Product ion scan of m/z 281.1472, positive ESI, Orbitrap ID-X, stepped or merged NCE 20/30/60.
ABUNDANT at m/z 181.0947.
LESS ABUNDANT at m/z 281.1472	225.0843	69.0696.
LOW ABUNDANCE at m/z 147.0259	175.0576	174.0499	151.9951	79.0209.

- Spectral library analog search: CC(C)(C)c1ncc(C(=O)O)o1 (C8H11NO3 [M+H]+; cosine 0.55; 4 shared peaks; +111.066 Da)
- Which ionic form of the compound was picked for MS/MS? [M+Na]+
- Molecular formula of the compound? C12H22N2O4
- MS2 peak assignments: 225.0843 C8H14N2NaO4+; 181.0947 C7H14N2NaO2+; 69.0696 C5H9+
- Proposed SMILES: CC(C)(C)OC(=O)NC(CO)CC1CCNC1=O
